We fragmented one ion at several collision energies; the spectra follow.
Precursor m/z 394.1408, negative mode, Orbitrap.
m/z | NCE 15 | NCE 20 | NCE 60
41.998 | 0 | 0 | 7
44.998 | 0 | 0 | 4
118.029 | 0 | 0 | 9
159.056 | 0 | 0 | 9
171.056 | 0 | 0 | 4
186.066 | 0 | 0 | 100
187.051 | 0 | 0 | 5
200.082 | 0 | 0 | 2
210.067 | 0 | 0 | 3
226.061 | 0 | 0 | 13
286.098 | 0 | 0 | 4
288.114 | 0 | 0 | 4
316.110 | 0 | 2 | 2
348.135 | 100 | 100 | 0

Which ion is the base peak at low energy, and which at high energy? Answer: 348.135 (C20H18N3O3-) and 186.066 (C10H8N3O-), respectively.
- So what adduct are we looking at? [M+HCOO]-
- Note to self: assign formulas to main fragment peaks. 348.135 C20H18N3O3-, 226.061 C12H8N3O2-, 186.066 C10H8N3O-
- Elemental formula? C20H19N3O3
- 2D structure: COc1ccccc1CCC(=O)Nc1cnc(-c2cccc(O)c2)nc1
